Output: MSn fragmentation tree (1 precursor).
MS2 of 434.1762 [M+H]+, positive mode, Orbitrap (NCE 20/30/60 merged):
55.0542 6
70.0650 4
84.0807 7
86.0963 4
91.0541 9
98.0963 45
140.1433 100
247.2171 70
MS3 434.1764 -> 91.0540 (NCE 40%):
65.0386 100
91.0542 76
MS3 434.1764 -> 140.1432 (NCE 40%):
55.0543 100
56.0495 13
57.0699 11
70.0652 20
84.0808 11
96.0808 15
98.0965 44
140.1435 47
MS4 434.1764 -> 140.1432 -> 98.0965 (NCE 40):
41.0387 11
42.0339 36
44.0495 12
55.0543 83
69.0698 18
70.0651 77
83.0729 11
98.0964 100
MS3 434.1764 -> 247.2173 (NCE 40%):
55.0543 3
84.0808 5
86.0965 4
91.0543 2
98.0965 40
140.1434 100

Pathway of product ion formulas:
C23H30Cl2N3O+ -(C16H23Cl2N3O)-> C7H7+
C23H30Cl2N3O+ -(C14H12Cl2N2O)-> C9H18N+ -(C3H6)-> C6H12N+
C23H30Cl2N3O+ -(C7H3Cl2NO)-> C16H27N2+
formula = C23H29Cl2N3O
smiles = CCCCN1CCC(N(Cc2ccccc2)C(=O)Nc2ccc(Cl)c(Cl)c2)CC1
name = NAcM-OPT
